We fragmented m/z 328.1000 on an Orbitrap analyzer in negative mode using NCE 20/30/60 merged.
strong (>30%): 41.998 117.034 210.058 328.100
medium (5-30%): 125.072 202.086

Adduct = [M-H]-
Neutral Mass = 329.1086
Candidate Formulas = C10H18ClF2N5O3 (+2.0 ppm), C16H21F2NS2 (-3.3 ppm), C16H18F3NOS (+3.5 ppm), C18H19NO3S (-3.9 ppm); 31 CHNOPSFCl formulas within 5 ppm
Formula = C18H19NO3S
Fragments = 210.058 C10H12NO2S-; 202.086 C12H12NO2-; 117.034 C8H5O-; 41.998 CNO-
Diagnostic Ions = 41.998 = cyanate
Groups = amide, alcohol, benzene ring, furan, thiophene
Smiles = O=C(NCCC(CCO)c1cccs1)c1cc2ccccc2o1
